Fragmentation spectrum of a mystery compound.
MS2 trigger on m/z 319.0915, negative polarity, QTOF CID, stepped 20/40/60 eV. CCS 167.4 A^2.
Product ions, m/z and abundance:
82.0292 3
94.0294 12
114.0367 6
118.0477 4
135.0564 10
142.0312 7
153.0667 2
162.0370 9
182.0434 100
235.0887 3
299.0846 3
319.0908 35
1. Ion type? [M-H]-
2. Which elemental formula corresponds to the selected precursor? C13H14F3N2O4-
3. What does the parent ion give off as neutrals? FH (hydrogen fluoride) to 299.0846
4. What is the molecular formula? C13H15F3N2O4
5. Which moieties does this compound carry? carboxylic acid; amide; pyrrolidine; trifluoromethyl
6. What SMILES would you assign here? Cc1noc(C)c1CC(=O)N1CC(C(=O)O)C(C(F)(F)F)C1
7. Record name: (3S,4S)-1-[2-(3,5-dimethyl-1,2-oxazol-4-yl)acetyl]-4-(trifluoromethyl)pyrrolidine-3-carboxylic acid
